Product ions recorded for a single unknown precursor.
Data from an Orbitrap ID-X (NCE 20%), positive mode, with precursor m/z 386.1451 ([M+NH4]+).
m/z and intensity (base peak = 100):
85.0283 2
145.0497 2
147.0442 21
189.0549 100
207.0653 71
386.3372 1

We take [M+NH4]+, so the intact neutral weighs 386.1451 - 18.0338 = 368.1113 Da.
5 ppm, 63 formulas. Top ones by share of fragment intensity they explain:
C12H17N8O4P +0.6 ppm, 100%
C18H24O4S2 -0.9 ppm, 100%
C17H20O9 +1.5 ppm, 100%
C18H16N4O5 -2.2 ppm, 100%
Coverage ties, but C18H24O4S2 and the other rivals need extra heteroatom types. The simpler C17H20O9 is right (+1.5 ppm; RDBE 8).
Interpreting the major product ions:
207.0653 C11H11O4+, loss of C6H13NO5
189.0549 C11H9O3+, loss of C6H15NO6
147.0442 C9H7O2+, loss of C8H17NO7
Substructure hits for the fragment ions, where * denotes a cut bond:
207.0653 *Oc1cc2occc2cc1CCC(=O)O
189.0549 *c1cc2occc2cc1CCC(=O)O
147.0442 *Cc1cc2ccoc2cc1O*
Name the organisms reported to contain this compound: Ruta graveolens
The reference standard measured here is Cnidioside A, C17H20O9, C(O)C1OC(Oc2cc3occc3cc2CCC(=O)O)C(O)C(O)C1O.
